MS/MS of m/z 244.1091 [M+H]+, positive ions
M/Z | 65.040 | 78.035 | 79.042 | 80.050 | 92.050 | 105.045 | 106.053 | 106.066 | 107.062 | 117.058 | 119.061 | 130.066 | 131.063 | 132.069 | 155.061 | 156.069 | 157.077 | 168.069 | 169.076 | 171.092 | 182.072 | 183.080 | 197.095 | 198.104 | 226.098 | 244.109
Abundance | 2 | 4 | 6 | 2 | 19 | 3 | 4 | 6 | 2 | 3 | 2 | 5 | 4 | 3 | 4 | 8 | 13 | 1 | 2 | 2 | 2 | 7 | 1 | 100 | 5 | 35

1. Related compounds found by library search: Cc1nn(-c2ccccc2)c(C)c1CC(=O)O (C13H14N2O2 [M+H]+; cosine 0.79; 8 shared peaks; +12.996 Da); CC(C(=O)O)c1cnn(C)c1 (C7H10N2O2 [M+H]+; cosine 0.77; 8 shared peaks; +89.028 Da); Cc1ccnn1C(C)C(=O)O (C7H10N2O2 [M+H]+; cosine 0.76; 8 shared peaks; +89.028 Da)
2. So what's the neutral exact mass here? 243.1008
3. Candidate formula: C13H13N3O2
4. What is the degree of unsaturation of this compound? 9
5. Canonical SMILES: CN(Cc1ccccn1)c1cccc(C(=O)O)n1
6. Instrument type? Bruker timsTOF Pro 2
7. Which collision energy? 20/40/60 eV combined
